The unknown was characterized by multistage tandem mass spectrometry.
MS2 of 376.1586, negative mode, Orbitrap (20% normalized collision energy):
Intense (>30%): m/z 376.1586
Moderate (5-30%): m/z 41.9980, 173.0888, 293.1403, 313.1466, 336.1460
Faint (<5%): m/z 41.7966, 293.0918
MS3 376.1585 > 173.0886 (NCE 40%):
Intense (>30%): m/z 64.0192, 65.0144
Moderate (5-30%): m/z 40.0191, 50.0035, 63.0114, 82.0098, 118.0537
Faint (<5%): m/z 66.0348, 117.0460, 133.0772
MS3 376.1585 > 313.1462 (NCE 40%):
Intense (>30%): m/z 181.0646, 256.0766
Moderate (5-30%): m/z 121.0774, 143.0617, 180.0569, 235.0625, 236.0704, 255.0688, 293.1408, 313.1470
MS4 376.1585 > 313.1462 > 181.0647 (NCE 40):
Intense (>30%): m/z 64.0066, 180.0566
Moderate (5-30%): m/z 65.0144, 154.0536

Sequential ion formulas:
C18H20F2N5O2- -(C10H9N3O2)-> C8H11F2N2-
C18H20F2N5O2- -(CH2FNO)-> C17H18FN4O-
PRECURSOR_TYPE:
[M-H]-
What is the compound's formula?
C18H21F2N5O2
Structure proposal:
CC(C)Cn1ncc(C(=O)Nc2ccc3c(c2)CCN3C(N)=O)c1C(F)F
